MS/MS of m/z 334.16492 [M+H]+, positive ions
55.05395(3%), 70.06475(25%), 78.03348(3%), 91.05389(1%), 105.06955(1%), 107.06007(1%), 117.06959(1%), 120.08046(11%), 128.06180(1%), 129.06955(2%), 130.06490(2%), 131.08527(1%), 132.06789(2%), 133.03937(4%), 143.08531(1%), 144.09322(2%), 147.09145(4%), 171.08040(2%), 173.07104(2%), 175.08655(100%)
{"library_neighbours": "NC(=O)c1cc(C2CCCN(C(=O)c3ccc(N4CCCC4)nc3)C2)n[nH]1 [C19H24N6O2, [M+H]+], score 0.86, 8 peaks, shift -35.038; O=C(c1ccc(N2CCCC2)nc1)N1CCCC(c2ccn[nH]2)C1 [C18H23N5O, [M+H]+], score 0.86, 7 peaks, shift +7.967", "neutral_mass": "333.1590", "candidate_formulas": "C11H23N7O3S (-2.0 ppm), C13H26F3NO3S (-2.7 ppm), C12H24N5O4P (+3.2 ppm), C19H19N5O (-4.0 ppm), C19H24FNOS (+4.1 ppm); 19 CHNOPSFCl formulas within 5 ppm", "formula": "C19H19N5O", "diagnostic_ions": "70.06475 = pyrrolinium (proline/pyrrolidine immonium)", "smiles": "O=C(Nc1cccc(-c2ccn[nH]2)c1)c1ccc(N2CCCC2)nc1", "instrument": "Orbitrap ID-X", "collision_energy": "NCE 60"}
